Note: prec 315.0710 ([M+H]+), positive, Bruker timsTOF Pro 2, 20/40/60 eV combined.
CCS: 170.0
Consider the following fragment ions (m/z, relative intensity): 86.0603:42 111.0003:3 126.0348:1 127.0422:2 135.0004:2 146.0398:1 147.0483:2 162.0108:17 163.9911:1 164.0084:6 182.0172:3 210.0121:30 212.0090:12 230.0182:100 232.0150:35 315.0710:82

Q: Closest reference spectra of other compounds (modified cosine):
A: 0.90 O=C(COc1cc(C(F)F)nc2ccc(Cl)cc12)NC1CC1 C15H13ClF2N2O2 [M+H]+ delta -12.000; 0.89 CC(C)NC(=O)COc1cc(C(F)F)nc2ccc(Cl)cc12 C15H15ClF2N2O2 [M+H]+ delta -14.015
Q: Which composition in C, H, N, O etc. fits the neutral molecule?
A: C14H13ClF2N2O2
Q: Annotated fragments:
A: 230.0182 C10H7ClF2NO+, 210.0121 C10H6ClFNO+, 162.0108 C9H5ClN+, 86.0603 C4H8NO+
Q: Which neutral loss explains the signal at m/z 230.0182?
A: C4H7NO
Q: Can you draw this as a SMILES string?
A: c1(Cl)ccc2nc(C(F)F)cc(OCC(=O)NCC)c2c1
Q: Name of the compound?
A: 2-{[6-chloro-2-(difluoromethyl)quinolin-4-yl]oxy}-N-ethylacetamide
